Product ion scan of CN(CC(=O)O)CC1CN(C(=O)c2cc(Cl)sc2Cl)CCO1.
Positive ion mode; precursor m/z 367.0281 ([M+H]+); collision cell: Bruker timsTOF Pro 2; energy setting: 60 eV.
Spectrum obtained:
# STRONG, 30-100%
150.918 [C4HCl2S+] / 178.913 [C5HCl2OS+]
# MEDIUM, 5-30%
106.946
# WEAK, 0-5%
82.066 [C5H8N+]
Ion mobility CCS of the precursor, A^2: 175.9
